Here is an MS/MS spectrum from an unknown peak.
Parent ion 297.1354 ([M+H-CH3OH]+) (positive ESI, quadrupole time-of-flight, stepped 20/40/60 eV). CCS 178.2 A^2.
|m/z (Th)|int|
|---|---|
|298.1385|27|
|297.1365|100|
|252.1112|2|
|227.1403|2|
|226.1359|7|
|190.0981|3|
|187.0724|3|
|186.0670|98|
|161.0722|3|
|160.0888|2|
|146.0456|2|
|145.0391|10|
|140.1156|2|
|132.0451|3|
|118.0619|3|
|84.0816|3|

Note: [M+H-CH3OH]+ assumed; M = 297.1354 + 31.0189 = 328.1543 Da.
10 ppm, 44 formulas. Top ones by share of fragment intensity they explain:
C17H20N4O3 +2.4 ppm, 77%
C15H25N2O4P -2.6 ppm, 78%
C12H18F2N8O -8.6 ppm, 78%
Candidate C17H20N4O3 preferred (+2.4 ppm, RDBE 10); candidates such as C15H25N2O4P achieve the same coverage only with more heteroatom kinds.
Which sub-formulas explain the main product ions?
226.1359 C14H16N3+, loss of C2HNO2
186.0670 C10H8N3O+, loss of C6H9NO
Bond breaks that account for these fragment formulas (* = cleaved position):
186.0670 *C(=O)Nc1ccc(-c2ncc[nH]2)cc1
The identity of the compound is COC(=O)NC1(C(=O)Nc2ccc(-c3ncc[nH]3)cc2)CCCC1, formula C17H20N4O3.
